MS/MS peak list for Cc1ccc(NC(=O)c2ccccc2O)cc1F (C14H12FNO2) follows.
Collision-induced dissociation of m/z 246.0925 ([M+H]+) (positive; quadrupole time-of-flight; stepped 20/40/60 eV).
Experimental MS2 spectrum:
65.039=7 [C5H5+]
84.037=3
93.034=15
106.066=3
109.045=2 [C7H6F+]
111.049=41 [C6H6FN+]
121.029=100 [C7H5O2+]
126.072=59 [C7H9FN+]
246.093=39 [C14H13FNO2+]
Collision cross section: 152.9
